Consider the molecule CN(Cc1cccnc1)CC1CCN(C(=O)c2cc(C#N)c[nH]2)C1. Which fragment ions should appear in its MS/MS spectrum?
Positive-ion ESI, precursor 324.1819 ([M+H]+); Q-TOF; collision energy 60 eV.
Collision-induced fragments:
mass: 92.050 i: 100, mass: 94.066 i: 73, mass: 93.058 i: 42, mass: 84.081 i: 19, mass: 65.039 i: 12, mass: 82.066 i: 8, mass: 80.049 i: 7, mass: 78.035 i: 5, mass: 67.055 i: 3, mass: 98.085 i: 3, mass: 135.092 i: 2
